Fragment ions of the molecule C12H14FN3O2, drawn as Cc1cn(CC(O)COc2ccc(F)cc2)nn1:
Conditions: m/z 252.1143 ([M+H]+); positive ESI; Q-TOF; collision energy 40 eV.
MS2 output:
mz 84.0564 intens 100, mz 95.0299 intens 55, mz 97.0457 intens 22, mz 97.0642 intens 17, mz 103.0547 intens 21,
mz 112.0326 intens 18, mz 113.0401 intens 15, mz 125.0403 intens 15
